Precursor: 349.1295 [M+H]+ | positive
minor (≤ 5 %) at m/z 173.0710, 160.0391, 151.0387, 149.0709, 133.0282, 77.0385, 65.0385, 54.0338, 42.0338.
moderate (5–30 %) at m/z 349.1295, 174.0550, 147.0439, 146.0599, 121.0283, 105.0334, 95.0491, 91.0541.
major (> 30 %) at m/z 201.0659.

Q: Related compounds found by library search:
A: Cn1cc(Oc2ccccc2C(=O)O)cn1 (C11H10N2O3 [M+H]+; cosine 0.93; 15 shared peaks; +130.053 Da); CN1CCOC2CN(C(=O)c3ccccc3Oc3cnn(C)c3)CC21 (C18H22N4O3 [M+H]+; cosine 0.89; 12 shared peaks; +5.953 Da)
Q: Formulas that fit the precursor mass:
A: C19H16N4O3 (0.0 ppm), C17H18F2N4S (+0.6 ppm), C10H26FN4O2PS2 (+1.0 ppm), C10H25ClN4O5S (-3.4 ppm); 43 CHNOPSFCl formulas within 5 ppm
Q: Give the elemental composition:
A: C19H16N4O3
Q: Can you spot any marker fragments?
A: 105.0334 = benzoyl, 91.0541 = benzyl/tropylium, 77.0385 = phenyl
Q: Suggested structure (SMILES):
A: c1c(Oc2ccccc2C(=O)Nc2ccc3c(c2)CC(=O)N3)cnn1C
Q: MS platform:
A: Orbitrap ID-X, MSn scans merged into one pseudo-MS2
Q: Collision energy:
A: merged NCE 20/30/40/60
